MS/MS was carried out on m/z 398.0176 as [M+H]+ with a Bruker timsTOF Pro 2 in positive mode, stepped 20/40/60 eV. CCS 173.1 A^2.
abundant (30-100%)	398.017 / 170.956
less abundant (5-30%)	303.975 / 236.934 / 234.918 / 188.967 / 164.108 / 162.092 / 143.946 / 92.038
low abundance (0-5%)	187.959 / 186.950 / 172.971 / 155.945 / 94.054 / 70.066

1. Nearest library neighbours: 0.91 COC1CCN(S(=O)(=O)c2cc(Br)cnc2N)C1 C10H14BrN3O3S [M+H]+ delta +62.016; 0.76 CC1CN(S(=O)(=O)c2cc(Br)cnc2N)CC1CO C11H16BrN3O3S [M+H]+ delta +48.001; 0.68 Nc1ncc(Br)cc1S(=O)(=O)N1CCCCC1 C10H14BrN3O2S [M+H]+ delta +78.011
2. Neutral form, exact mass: 397.0096
3. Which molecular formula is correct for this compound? C15H16BrN3O3S
4. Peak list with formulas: 234.918 C5H4BrN2O2S+; 170.956 C5H4BrN2+; 164.108 C10H14NO+; 162.092 C10H12NO+; 92.038 C5H4N2+
5. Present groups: sulfonamide; benzene ring; pyridine; pyrrolidine; aryl bromide
6. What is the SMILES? Nc1ncc(Br)cc1S(=O)(=O)N1CCC(Oc2ccccc2)C1
